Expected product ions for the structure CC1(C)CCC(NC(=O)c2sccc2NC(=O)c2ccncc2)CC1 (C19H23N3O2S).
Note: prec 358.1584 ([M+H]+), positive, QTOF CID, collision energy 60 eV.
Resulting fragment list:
78.0344:4 79.0422:11 80.0499:4 106.0295:8 131.0610:4 135.0145:4 148.0225:4 151.9809:28 155.0619:4 175.0332:7 177.0490:6 185.0176:7 187.0333:11 188.0170:3 203.0282:69 231.0227:100
Collision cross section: 201.6
